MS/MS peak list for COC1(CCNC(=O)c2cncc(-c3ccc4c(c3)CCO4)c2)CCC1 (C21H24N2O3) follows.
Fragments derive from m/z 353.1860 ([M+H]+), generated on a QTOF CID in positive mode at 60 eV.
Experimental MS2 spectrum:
(115.055,4%) / (141.071,12%) / (154.066,4%) <C11H8N+> / (167.074,30%) <C12H9N+> / (168.081,23%) <C12H10N+> / (169.062,11%) / (171.081,4%) / (180.082,4%) <C13H10N+> / (196.077,100%) <C13H10NO+> / (197.084,86%) <C13H11NO+> / (198.091,38%) <C13H12NO+> / (210.091,8%) <C14H12NO+> / (211.098,9%) / (224.072,5%) <C14H10NO2+> / (225.104,14%) <C14H13N2O+> / (226.089,16%) <C14H12NO2+> / (235.088,3%) <C15H11N2O+> / (241.098,10%) <C14H13N2O2+> / (253.098,88%) <C15H13N2O2+>
